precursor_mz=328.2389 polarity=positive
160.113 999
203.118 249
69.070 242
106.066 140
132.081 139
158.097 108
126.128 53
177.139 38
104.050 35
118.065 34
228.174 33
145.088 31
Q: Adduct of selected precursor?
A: [M+H]+
Q: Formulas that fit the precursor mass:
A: C20H29N3O (+1.7 ppm), C18H34NO2P (-3.3 ppm), C10H30FN9S (-3.9 ppm); 11 CHNOPSFCl formulas within 10 ppm
Q: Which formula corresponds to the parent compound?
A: C20H29N3O
Q: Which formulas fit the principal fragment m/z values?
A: 203.118 C12H15N2O+; 177.139 C11H17N2+; 160.113 C11H14N+; 158.097 C11H12N+; 132.081 C9H10N+; 126.128 C8H16N+; 106.066 C7H8N+; 69.070 C5H9+
Q: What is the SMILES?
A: CC(C1CC1)N(C(=O)NC1CCN(c2ccccc2)CC1)C1CC1
Q: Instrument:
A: Bruker timsTOF Pro 2
Q: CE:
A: 40 eV
Q: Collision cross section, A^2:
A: 181.8
